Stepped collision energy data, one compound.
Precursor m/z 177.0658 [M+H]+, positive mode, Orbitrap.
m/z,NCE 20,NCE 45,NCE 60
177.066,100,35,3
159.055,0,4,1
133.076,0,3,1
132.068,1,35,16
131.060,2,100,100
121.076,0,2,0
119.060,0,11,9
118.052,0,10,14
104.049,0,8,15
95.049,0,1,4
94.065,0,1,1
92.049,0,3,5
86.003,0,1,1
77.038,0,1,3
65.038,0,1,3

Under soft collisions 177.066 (C9H9N2O2+) leads; under hard collisions 131.060 (C8H7N2+) leads.
fragments: 132.068 C8H8N2+; 131.060 C8H7N2+; 119.060 C7H7N2+; 118.052 C7H6N2+
formula: C9H8N2O2
smiles: O=C(O)Cn1cnc2ccccc21
